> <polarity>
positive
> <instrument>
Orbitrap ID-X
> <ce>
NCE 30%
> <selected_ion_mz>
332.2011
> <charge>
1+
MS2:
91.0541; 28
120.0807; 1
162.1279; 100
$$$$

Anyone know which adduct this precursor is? [M+H]+
Formula: C23H25NO
Can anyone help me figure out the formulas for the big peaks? 162.1279 C11H16N+, 91.0541 C7H7+
Any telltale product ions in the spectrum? 91.0541 = benzyl/tropylium
Can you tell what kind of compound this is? Naphthalenes
Structural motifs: ketone; tertiary amine; benzene ring
What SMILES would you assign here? c1ccc2cc(C(=O)CCN(Cc3ccccc3)C(C)C)ccc2c1
